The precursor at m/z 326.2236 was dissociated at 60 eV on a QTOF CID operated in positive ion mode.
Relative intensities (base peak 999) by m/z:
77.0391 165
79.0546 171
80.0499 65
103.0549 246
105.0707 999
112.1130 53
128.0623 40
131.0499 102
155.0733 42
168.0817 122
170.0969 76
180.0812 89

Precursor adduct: [M+H]+. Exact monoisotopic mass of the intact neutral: 325.2154. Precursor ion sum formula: C20H28N3O+. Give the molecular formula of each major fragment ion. 180.0812 C13H10N+, 170.0969 C12H12N+, 168.0817 C12H10N+, 105.0707 C8H9+, 103.0549 C8H7+, 80.0499 C5H6N+, 79.0546 C6H7+, 77.0391 C6H5+. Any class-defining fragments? 77.0391 = phenyl. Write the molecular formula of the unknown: C20H27N3O. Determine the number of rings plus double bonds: 9. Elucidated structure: CC(N)C1CCCN(C(=O)c2cccn2CCc2ccccc2)C1.
